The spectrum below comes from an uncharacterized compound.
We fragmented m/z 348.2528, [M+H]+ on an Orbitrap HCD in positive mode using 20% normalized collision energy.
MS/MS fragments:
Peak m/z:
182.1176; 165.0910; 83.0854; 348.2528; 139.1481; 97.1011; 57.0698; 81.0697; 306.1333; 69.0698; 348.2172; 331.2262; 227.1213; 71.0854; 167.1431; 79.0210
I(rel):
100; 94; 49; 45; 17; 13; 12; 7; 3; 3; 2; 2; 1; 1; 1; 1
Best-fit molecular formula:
C21H33NO3
Structure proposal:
c1(OC)cc(CCNC(=O)C2CCC(CCCC)CC2)ccc1OC
